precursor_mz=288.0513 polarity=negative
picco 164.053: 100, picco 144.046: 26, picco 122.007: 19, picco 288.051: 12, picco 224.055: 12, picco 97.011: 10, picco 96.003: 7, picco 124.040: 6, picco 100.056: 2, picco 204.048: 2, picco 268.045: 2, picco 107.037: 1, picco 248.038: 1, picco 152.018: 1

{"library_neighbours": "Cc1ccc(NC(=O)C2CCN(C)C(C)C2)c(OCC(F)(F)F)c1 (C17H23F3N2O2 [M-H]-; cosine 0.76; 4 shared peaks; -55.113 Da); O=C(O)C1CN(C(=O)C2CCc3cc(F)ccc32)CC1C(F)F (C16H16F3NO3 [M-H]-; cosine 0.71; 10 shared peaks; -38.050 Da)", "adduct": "[M-H]-", "formula": "C12H13F2NO3S", "smiles": "O=C(O)C1CN(C(=O)Cc2cccs2)CC1C(F)F", "name": "rac-(3R,4R)-4-(difluoromethyl)-1-[2-(thiophen-2-yl)acetyl]pyrrolidine-3-carboxylic acid", "instrument": "Bruker timsTOF Pro 2", "collision_energy": "stepped 20/40/60 eV", "ccs": "165.1"}
